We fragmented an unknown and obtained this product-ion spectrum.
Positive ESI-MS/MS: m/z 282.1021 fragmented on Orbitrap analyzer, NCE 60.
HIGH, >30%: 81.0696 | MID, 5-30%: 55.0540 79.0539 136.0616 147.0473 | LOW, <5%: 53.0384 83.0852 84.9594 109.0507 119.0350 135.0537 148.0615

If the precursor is [M+H]+, then M = 282.1021 - 1.0073 = 281.0948 Da.
Taking C11H15N5O2S from the 10 candidates at 5 ppm (+0.6 ppm error, RDBE 7).
Key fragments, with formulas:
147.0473 C6H11O2S+, loss of C5H5N5
136.0616 C5H6N5+, loss of C6H10O2S
81.0696 C6H9+, loss of C5H7N5O2S
79.0539 C6H7+, loss of C5H9N5O2S
55.0540 C4H7+, loss of C7H9N5O2S
Which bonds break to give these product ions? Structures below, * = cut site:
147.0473 *CC1CCS(=O)(=O)CC1
136.0616 *Nc1ncnc2[nH]ncc12
ID: O=S1(=O)CCC(CNc2ncnc3[nH]ncc23)CC1  FORMULA: C11H15N5O2S
